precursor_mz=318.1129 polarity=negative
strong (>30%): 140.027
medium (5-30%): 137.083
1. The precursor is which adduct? [M-H]-
2. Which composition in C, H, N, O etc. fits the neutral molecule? C15H18ClN5O
3. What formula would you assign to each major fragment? 140.027 C7H7ClN-; 137.083 C6H9N4-
4. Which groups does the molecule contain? urea; benzene ring; pyrimidine; aryl chloride
5. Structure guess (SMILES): Cc1ccc(NC(=O)NCc2ccnc(N(C)C)n2)cc1Cl
6. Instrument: Orbitrap ID-X
7. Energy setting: NCE 60%
